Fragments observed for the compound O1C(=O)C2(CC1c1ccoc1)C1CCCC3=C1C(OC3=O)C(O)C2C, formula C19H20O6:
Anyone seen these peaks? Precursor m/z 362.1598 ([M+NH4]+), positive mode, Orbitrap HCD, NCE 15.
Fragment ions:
Ion m/z	RelativeIntensity %	Ion
299.1283	8	C18H19O4+
327.1232	8	C19H19O5+
345.1337	100	C19H21O6+
